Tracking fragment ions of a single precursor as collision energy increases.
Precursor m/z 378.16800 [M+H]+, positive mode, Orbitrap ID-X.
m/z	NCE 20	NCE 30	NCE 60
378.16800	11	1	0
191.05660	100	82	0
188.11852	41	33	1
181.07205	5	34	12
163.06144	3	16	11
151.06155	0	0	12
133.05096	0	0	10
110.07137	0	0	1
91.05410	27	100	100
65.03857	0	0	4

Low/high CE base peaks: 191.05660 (C8H7N4O2+) / 91.05410 (C7H7+).
Which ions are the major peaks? 191.05660 C8H7N4O2+; 188.11852 C11H14N3+; 163.06144 C7H7N4O+; 151.06155 C6H7N4O+; 133.05096 C6H5N4+; 91.05410 C7H7+
So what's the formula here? C19H19N7O2
2D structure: Cc1cc(NC(=O)Cn2cnc3c(cnn3C)c2=O)n(Cc2ccccc2)n1
